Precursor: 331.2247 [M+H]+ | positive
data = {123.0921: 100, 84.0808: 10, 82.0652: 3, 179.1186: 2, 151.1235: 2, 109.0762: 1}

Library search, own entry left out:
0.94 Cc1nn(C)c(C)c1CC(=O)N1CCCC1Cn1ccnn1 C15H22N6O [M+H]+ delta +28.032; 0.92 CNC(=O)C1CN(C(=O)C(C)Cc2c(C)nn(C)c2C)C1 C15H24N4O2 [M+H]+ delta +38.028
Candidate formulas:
C9H28ClFN10 (+1.0 ppm), C17H26N6O (+1.9 ppm), C19H32F2S (-5.6 ppm), C12H26F4N6 (+5.8 ppm), C21H30O3 (-6.3 ppm); 17 CHNOPSFCl formulas within 10 ppm
Formula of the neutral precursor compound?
C17H26N6O
Precursor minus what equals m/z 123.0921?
C10H16N4O
Rings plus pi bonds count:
8
What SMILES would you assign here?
Cc1nn(C)c(C)c1CC(C)C(=O)N1CCCC(n2cncn2)C1
MS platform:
Bruker timsTOF Pro 2
CE:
60 eV
Collision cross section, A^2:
169.9
